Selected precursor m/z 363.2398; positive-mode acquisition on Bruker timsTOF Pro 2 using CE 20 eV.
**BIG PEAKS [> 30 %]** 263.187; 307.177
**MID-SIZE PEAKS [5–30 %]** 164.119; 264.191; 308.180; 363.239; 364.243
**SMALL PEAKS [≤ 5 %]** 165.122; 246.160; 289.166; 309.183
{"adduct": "[M+H]+", "formula": "C19H30N4O3", "groups": "amide; carbamate; pyridine; pyrrolidine", "smiles": "CC(C)C(NC(=O)OC(C)(C)C)C(=O)Nc1ccc(N2CCCC2)cn1"}
